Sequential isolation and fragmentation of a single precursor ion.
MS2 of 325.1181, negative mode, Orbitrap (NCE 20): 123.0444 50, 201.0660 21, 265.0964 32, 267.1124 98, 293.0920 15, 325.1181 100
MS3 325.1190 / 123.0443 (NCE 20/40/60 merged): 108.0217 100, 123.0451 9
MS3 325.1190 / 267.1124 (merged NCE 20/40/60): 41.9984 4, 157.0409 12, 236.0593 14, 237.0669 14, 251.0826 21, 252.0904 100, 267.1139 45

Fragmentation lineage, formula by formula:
C18H17N2O4-, minus C11H10N2O2 gives C7H7O2-
C18H17N2O4-, minus C2H2O2 gives C16H15N2O2-
Ion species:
[M-H]-
What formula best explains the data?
C18H18N2O4
2D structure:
COc1ccccc1OCC(=O)Nc1ccc2c(c1)CC(=O)N2C
